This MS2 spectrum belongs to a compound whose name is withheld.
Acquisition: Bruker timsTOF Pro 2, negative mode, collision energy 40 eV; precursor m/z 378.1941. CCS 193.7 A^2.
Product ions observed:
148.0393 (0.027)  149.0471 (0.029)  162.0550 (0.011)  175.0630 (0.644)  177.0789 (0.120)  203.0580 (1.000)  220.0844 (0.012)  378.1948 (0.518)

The [M-H]- assignment implies a neutral mass of 378.1941 + 1.0073 = 379.2014 Da.
Considering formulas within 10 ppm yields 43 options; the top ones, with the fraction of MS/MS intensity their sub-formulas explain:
C16H28F3N5S -1.0 ppm, 100%
C21H25N5O2 +1.5 ppm, 100%
C16H26ClN9 +3.7 ppm, 100%
C20H29NO6 +5.0 ppm, 100%
Fragments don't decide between C21H25N5O2 and C16H26ClN9 here. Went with C21H25N5O2 (+1.5 ppm, RDBE 12).
Fragments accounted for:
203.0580 C9H7N4O2-, loss of C12H17N
177.0789 C8H9N4O-, loss of C13H15NO
175.0630 C8H7N4O-, loss of C13H17NO
Fragment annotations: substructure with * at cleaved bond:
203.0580 *C(=O)CCc1nc2c(cnn2C)c(=O)[nH]1
177.0789 *CCc1nc2c(cnn2C)c(=O)[nH]1
175.0630 *CCc1nc2c(cnn2C)c(=O)[nH]1
Spectrum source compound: Cn1ncc2c(=O)[nH]c(CCC(=O)NC3CCC(C)(C)c4ccccc43)nc21, C21H25N5O2.
